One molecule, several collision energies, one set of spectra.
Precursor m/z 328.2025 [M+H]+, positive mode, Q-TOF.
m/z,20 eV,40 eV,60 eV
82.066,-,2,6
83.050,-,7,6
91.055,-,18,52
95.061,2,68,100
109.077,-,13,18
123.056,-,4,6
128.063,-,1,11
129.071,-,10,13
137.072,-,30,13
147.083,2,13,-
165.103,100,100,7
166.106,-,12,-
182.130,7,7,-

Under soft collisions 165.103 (C9H13N2O+) leads; under hard collisions 95.061 (C5H7N2+) leads.
Exercise: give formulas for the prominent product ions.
165.103 C9H13N2O+, 137.072 C7H9N2O+, 129.071 C10H9+, 128.063 C10H8+, 109.077 C6H9N2+, 95.061 C5H7N2+, 91.055 C7H7+
Based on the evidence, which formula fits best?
C19H25N3O2
What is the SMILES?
Cn1cc(C2OCCCC2NC(=O)CCCc2ccccc2)cn1
